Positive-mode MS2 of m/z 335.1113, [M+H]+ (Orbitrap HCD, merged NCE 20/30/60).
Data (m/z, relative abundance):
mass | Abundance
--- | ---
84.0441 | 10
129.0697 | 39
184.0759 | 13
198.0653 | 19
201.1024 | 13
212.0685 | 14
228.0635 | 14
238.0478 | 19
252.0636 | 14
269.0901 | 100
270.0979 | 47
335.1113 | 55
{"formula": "C16H13F3N4O", "groups": "nitrile; benzene ring; pyrazole; trifluoromethyl", "name": "BQU57", "smiles": "Cc1nn(C)c2c1C(c1ccc(C(F)(F)F)cc1)C(C#N)=C(N)O2"}
